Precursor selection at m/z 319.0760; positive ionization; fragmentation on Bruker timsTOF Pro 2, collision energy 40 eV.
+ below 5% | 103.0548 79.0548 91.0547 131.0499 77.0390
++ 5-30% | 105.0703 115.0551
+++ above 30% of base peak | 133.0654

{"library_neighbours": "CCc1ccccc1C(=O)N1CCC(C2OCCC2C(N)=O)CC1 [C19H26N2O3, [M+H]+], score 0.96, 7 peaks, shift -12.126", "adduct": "[M+H]+", "formula": "C15H14N2O4S", "fragments": "133.0654 C9H9O+; 115.0551 C9H7+; 105.0703 C8H9+; 103.0548 C8H7+; 79.0548 C6H7+", "smiles": "C(=O)(NCc1nc(C(=O)O)cs1)C1OCCc2ccccc21"}
